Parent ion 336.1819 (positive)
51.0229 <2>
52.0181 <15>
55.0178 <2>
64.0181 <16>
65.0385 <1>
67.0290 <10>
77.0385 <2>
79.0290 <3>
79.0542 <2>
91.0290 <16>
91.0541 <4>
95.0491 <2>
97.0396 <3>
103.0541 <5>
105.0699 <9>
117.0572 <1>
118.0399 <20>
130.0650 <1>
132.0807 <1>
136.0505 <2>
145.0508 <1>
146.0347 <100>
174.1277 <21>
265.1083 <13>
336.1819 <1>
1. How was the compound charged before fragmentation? [M+H]+
2. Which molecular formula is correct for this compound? C19H21N5O
3. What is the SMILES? O=C(NC(CN1CCCC1)c1ccccc1)c1cnn2ccncc12
4. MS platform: Orbitrap ID-X, MSn scans merged into one pseudo-MS2
5. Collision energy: merged NCE 20/30/40/60
